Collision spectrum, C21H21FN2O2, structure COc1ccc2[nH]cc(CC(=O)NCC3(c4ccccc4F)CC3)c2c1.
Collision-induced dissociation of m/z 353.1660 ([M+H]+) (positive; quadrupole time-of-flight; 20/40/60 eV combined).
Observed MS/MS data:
[353.167, 0.07] (C21H22FN2O2+);[205.098, 0.05] (C11H13N2O2+);[166.103, 0.23] (C10H13FN+);[160.076, 1.00] (C10H10NO+);[149.076, 0.22] (C10H10F+);[145.053, 0.19] (C9H7NO+);[117.058, 0.11] (C8H7N+);[109.045, 0.27] (C7H6F+)
